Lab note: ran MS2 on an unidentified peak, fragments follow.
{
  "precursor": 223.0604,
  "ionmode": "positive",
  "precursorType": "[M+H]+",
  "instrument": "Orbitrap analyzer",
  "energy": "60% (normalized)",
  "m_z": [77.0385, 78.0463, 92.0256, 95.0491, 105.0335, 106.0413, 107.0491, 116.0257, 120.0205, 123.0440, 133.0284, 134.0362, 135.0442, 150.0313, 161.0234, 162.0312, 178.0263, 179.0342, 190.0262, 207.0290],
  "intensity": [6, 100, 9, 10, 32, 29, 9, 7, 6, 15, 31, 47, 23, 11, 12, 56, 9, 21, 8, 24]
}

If [M+H]+ is correct, the neutral compound is 223.0604 - 1.0073 = 222.0531 Da.
Candidate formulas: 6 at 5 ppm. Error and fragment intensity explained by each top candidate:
C7H6F4N4 +1.2 ppm, 28%
C11H10O5 +1.4 ppm, 100%
C9H12F2O2S +2.3 ppm, 69%
C12H6N4O -4.7 ppm, 43%
Fragment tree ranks C11H10O5 first (+1.4 ppm, RDBE 7).
Candidate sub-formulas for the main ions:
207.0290 C10H7O5+, loss of CH4
179.0342 C9H7O4+, loss of C2H4O
162.0312 C9H6O3+, loss of C2H5O2
161.0234 C9H5O3+, loss of C2H6O2
135.0442 C8H7O2+, loss of C3H4O3
134.0362 C8H6O2+, loss of C3H5O3
133.0284 C8H5O2+, loss of C3H6O3
Into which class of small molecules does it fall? Coumarins and derivatives / Hydroxycoumarins
Where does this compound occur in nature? Eleutherococcus senticosus, Artemisia minor, Artemisia annua and others
The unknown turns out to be Isofraxidin; its formula is C11H10O5 and its SMILES is c1c(OC)c(O)c(OC)c2oc(=O)ccc12.
Isomers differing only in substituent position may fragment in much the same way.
